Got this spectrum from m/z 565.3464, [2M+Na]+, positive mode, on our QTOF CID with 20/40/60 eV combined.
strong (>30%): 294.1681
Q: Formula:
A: C14H25NO4
